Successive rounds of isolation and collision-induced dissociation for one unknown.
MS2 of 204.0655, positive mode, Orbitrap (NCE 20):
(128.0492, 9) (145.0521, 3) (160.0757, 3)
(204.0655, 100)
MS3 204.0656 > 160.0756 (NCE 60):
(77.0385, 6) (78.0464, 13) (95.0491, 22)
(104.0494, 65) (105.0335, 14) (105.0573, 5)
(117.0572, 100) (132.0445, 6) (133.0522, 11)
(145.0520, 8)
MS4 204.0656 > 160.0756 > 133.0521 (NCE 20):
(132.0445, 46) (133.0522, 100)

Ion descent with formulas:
C11H10NO3+ -(CO2)-> C10H10NO+ -(C2H3)-> C8H7NO+
PRECURSOR_TYPE: [M+H]+
What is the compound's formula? C11H9NO3
What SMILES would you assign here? c1ccc2c(C(=O)O)c(OC)cnc2c1
